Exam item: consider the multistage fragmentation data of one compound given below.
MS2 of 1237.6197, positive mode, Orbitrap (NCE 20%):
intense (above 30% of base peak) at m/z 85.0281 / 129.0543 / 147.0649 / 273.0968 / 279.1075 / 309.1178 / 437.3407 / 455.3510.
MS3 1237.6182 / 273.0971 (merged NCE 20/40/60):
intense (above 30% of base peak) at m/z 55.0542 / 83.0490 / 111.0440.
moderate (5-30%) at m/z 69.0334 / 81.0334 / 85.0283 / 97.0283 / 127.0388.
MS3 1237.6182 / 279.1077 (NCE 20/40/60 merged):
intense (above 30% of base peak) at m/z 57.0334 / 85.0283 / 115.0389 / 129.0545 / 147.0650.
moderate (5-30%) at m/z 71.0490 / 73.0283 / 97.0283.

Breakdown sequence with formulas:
C59H97O27+, minus C47H80O20 gives C12H17O7+
C59H97O27+, minus C48H78O19 gives C11H19O8+
Identify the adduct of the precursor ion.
[M+H]+
Which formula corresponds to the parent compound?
C59H96O27
Give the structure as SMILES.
CC1OC(OC2C(OC3CCC4(C)C(CCC5(C)C4CC=C4C6CC(C)(C)CCC6(C(=O)OC6OC(COC7OC(CO)C(O)C(O)C7O)C(O)C(O)C6O)CCC45C)C3(C)CO)OCC(O)C2O)C(O)C(OC2OC(CO)C(O)C(O)C2O)C1O
Substance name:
Macranthoidin A
Family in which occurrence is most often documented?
Caprifoliaceae
